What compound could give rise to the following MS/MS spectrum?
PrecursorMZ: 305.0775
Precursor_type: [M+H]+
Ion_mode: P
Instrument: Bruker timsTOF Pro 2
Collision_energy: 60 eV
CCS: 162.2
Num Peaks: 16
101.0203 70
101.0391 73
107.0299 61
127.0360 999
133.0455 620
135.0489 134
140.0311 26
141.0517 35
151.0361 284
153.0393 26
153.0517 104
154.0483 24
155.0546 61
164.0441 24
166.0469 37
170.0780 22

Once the [M+H]+ adduct is accounted for, M = 305.0775 - 1.0073 = 304.0702 Da.
Elemental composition C12H14F2N2O3S (+3.0 ppm, RDBE 6), picked from 66 formulas within 10 ppm.
Main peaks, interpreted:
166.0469 C9H6F2N+, loss of C3H9NO3S
153.0517 C9H7F2+, loss of C3H8N2O3S
151.0361 C9H5F2+, loss of C3H10N2O3S
141.0517 C8H7F2+, loss of C4H8N2O3S
127.0360 C7H5F2+, loss of C5H10N2O3S
101.0391 C8H5+, loss of C4H10F2N2O3S
Substructure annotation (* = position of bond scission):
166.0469 *NC1CC1c1cccc(F)c1F
153.0517 *C1CC1c1cccc(F)c1F
151.0361 *C1CC1c1cccc(F)c1F
141.0517 *CC(*)c1cccc(F)c1F
Candidate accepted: O=S(=O)(CC(=O)NC1CC1c1cccc(F)c1F)NC, C12H14F2N2O3S.
